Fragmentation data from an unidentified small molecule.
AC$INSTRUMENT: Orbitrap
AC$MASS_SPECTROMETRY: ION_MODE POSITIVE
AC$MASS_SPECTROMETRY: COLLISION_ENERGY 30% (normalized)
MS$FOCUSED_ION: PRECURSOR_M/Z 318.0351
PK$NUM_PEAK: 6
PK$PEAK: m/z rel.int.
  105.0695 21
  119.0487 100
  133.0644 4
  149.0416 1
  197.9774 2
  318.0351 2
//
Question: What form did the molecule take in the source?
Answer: [M+H]+
Question: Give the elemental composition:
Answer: C16H12ClNO2S
Question: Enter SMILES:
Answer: Cc1ccc(C(=O)CSc2nc3cc(Cl)ccc3o2)cc1
